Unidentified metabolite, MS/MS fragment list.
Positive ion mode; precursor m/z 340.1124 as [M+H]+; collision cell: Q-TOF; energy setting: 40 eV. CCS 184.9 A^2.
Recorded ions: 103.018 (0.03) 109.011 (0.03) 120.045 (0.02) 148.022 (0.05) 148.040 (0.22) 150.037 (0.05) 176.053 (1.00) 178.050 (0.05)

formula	C18H17N3O2S
groups	amide, benzene ring, thiazole
smiles	CC(Cc1nc2ccccc2s1)NC(=O)c1ccc(C(N)=O)cc1
